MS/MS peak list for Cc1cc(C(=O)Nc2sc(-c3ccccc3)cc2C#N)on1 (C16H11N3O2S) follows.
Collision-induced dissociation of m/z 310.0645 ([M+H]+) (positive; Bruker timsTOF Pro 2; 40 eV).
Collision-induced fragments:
227.0281:27[C12H7N2OS+] 214.0331:38 213.0494:29 199.0337:18[C11H7N2S+] 186.0379:17[C11H8NS+] 155.0610:22 84.0453:100[C4H6NO+] 82.0296:58[C4H4NO+]
CCS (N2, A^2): 173.4
